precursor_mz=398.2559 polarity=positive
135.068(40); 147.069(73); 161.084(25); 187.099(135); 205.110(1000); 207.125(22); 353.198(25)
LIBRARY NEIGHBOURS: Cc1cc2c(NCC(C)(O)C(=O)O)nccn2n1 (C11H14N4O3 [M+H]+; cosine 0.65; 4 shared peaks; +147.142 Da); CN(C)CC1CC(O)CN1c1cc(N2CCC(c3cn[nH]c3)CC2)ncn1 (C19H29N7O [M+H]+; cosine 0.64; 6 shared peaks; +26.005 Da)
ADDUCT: [M+H]+
FORMULA: C22H31N5O2
SMILES: COCC1(c2ccccc2)CN(c2cc(N3CC(O)CC3CN(C)C)ncn2)C1
INSTRUMENT: Bruker timsTOF Pro 2
COLLISION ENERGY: 60 eV
CCS: 207.1
